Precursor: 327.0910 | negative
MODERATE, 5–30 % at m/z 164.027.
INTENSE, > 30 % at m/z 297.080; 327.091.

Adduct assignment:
[M-H]-
Write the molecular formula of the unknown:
C18H17ClN2O2
Peak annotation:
297.080 C17H14ClN2O-; 164.027 C9H7ClN-
Annotated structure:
O=C(Cc1c[nH]c2ccc(Cl)cc12)NC(CO)c1ccccc1
Instrument:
Bruker timsTOF Pro 2
Energy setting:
20 eV
CCS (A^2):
173.3
